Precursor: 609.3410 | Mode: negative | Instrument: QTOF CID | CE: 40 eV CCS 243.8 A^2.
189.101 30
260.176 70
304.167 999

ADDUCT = [2M-H]-
NEUTRAL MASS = 305.1739
FORMULA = C16H23N3O3
SMILES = CC(C)CC(NC(=O)c1cccnc1N1CCCC1)C(=O)O
